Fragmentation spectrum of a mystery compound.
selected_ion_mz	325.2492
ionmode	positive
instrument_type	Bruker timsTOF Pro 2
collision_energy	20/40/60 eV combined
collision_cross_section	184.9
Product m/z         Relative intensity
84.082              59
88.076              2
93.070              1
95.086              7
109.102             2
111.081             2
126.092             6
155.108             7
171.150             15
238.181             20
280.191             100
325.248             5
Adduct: [M+H]+
Neutral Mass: 324.2413
Formula: C18H32N2O3
Rdbe: 4
Smiles: C(=O)(CC1CCOC(CC)C1)N1CCCCC1CC(=O)NCC
